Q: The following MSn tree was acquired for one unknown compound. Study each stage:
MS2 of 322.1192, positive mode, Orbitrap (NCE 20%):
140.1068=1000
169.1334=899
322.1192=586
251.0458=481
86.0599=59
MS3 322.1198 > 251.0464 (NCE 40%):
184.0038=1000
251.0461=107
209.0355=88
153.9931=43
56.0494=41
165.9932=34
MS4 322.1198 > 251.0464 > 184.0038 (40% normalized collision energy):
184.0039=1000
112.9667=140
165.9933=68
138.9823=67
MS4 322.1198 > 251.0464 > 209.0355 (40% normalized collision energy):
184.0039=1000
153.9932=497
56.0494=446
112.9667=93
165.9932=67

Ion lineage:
C13H19F3N3OS+ -(C4H9N)-> C9H10F3N2OS+ -(C2H2O)-> C7H8F3N2S+
Precursor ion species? [M+H]+. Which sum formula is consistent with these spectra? C13H18F3N3OS. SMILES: CC(=O)N1CCN(Cc2ncc(C(F)(F)F)s2)C(C)(C)C1.
